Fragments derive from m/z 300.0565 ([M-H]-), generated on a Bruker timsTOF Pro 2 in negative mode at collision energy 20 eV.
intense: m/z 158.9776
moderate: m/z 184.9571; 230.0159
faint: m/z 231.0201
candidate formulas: C8H14F2N3O5P (-0.5 ppm), C14H17Cl2NO2 (+0.5 ppm), C9H17ClFN3O3S (-8.4 ppm); 48 CHNOPSFCl formulas within 10 ppm
formula: C14H17Cl2NO2
groups: amide, alcohol, benzene ring, aryl chloride
smiles: C(C(=O)N(C)CC(O)C1CC1)c1ccc(Cl)c(Cl)c1
